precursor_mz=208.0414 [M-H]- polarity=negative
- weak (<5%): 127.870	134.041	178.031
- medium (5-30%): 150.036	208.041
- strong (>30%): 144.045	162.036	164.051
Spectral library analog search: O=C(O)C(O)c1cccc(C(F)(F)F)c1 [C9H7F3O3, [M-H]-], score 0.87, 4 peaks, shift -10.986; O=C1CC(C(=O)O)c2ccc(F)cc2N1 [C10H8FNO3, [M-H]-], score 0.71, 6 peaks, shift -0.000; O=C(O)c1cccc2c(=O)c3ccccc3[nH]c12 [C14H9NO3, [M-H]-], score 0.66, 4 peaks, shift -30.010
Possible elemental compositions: C8H10F3NS (+0.3 ppm), C10H8FNO3 (-0.7 ppm), C5H9ClFN5O (+3.4 ppm), C13H7NO2 (+4.8 ppm); 6 CHNOPSFCl formulas within 5 ppm
Give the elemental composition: C10H8FNO3
RDBE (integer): 7
Proposed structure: O=C1CCc2cc(C(=O)O)c(F)cc2N1
Name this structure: 7-fluoro-2-oxo-1,2,3,4-tetrahydroquinoline-6-carboxylic acid
Instrument: Orbitrap ID-X
Collision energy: 30% (normalized)
